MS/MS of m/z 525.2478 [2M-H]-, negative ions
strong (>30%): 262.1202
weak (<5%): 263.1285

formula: C13H17N3O3
instrument: Bruker timsTOF Pro 2
collision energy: 20 eV
ccs: 220.8
